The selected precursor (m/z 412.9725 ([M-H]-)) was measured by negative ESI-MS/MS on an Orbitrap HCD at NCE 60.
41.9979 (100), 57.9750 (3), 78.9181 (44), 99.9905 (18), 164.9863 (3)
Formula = C14H12BrFN4O3S
Fragments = 41.9979 CNO-
Smiles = COC(=O)NNC(=O)c1nc(SCc2ccc(F)cc2)ncc1Br
